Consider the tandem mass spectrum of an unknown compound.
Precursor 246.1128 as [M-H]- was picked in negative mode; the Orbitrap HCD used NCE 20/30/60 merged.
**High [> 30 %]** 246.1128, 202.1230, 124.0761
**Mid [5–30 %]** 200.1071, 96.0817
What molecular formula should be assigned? C14H17NO3. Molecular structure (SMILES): CC1(C(=O)O)CCCCN1C(=O)c1ccccc1.
